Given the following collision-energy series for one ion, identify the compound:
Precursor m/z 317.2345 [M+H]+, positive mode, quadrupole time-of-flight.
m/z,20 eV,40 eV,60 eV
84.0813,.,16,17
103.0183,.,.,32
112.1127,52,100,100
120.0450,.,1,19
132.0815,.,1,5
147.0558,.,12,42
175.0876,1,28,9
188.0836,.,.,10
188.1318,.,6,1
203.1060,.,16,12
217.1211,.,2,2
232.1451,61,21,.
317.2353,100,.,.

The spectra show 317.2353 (C18H29N4O+) as the strongest signal at low energy, with 112.1127 (C7H14N+) taking its place at high energy.
Formula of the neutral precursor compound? C18H28N4O. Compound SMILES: NC(=O)c1ccc(N2CCN(CCN3CCCCC3)CC2)cc1.
